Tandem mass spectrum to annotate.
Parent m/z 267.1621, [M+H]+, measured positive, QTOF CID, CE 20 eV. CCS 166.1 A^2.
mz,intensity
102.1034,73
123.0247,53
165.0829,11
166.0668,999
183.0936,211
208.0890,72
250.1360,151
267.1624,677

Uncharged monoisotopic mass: 266.1543
What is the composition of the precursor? C13H20FN4O+
Neutral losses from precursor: H3N (ammonia) to 250.1360
What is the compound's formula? C13H19FN4O
What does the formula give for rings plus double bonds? 6
Putative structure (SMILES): CC(C)NC(N)=NCCNC(=O)c1ccc(F)cc1
